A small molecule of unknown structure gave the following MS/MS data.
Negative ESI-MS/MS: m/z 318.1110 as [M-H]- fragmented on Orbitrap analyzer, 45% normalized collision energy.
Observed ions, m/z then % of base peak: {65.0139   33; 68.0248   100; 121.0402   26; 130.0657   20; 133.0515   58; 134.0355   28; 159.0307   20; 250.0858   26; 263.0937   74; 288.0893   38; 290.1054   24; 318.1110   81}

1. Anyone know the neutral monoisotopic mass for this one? 319.1182
2. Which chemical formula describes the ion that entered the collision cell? C16H12N7O-
3. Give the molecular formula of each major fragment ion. 159.0307 C7H3N4O-, 133.0515 C6H5N4-, 68.0248 C2H2N3-, 65.0139 C3HN2-
4. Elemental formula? C16H13N7O
5. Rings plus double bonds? 14
6. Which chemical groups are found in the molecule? amide, benzene ring, pyrazole, pyrimidine
7. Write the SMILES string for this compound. c1(NC(=O)c2ccc(Cn3cncn3)cc2)ccnc2ccnn12
